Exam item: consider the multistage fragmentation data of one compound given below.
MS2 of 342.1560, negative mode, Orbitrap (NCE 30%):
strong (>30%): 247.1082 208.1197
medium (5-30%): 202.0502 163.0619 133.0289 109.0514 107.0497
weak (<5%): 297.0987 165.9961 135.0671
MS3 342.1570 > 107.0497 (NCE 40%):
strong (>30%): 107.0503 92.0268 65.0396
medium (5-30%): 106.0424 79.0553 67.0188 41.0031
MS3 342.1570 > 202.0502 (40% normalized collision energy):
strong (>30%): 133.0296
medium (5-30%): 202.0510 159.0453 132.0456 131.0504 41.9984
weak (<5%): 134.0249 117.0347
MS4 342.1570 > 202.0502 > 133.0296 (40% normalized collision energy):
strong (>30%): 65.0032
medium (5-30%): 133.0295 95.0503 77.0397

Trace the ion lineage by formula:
C17H20N5O3- -(C10H13N5O2)-> C7H7O-
C17H20N5O3- -(C6H12N4)-> C11H8NO3- -(C3H3NO)-> C8H5O2-
1. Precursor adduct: [M-H]-
2. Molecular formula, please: C17H21N5O3
3. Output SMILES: c1cc(O)cc(CC(=O)N2Cc3nnc(C)n3CC2C(=O)N(C)C)c1
